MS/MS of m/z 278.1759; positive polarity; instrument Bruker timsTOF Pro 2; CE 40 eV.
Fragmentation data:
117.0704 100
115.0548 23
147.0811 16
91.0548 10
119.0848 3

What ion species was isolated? [M+H]+. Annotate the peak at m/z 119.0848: C9H11+. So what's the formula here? C16H23NO3. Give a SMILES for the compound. COC1CC(CO)N(Cc2cccc3c2CCOC3)C1. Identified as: [(2S,4R)-1-[(3,4-dihydro-1H-2-benzopyran-5-yl)methyl]-4-methoxypyrrolidin-2-yl]methanol.
